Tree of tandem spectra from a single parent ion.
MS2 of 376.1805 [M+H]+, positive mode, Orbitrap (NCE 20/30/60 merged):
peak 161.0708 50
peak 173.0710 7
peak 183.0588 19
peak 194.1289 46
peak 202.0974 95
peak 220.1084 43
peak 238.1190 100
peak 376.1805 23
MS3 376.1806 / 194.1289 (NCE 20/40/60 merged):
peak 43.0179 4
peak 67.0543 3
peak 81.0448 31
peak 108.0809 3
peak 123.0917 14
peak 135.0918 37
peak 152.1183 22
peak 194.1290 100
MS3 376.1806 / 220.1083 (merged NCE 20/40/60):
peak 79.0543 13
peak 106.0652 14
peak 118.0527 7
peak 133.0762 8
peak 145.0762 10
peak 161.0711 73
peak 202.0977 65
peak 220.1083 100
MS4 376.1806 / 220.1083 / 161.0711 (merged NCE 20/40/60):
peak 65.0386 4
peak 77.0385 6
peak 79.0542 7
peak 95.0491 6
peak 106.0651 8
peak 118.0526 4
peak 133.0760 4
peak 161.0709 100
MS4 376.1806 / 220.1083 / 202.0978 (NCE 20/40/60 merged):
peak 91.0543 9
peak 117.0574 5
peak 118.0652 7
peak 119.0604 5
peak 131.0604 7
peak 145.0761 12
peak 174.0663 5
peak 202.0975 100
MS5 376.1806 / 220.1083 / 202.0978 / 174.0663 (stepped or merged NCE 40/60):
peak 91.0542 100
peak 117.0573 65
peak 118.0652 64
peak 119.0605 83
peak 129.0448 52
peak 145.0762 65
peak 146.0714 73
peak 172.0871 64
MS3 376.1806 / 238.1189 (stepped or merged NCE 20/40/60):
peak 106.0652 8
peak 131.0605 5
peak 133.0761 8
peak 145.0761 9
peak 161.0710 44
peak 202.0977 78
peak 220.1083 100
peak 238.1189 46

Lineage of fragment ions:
C18H26N5O2S+, minus C8H10N2OS gives C10H16N3O+
C18H26N5O2S+, minus C7H12N2S gives C11H14N3O2+, minus C2H5NO gives C9H9N2O+
C18H26N5O2S+, minus C7H12N2S gives C11H14N3O2+, minus H2O gives C11H12N3O+, minus C2H4 gives C9H8N3O+
1. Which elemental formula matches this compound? C18H25N5O2S
2. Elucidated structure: CC(=O)NCC1CCn2ncc(C(=O)Nc3ncc(C(C)(C)C)s3)c2C1
